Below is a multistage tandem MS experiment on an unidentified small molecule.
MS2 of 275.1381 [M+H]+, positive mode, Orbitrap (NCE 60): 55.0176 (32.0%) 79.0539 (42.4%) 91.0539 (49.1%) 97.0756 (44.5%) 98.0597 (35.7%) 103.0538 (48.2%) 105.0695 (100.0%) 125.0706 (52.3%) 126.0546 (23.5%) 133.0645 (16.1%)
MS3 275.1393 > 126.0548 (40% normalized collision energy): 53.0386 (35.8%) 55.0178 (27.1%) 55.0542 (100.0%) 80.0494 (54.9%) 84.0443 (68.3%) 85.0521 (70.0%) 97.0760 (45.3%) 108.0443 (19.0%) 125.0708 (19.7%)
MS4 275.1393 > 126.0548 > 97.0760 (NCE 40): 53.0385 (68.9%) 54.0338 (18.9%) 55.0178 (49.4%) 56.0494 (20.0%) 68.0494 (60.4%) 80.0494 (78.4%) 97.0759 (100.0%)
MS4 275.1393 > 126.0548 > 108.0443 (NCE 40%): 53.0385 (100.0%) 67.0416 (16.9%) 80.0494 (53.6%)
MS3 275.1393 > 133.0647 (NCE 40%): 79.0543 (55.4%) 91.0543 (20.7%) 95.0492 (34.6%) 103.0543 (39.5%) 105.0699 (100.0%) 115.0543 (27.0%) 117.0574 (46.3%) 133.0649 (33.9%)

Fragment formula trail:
C15H19N2O3+ -(C9H11NO)-> C6H8NO2+ -(H2O)-> C6H6NO+
C15H19N2O3+ -(C6H10N2O2)-> C9H9O+
Formula	C15H18N2O3
Smiles	O=C(CC1CCNC1=O)NC1(c2ccccc2)COC1
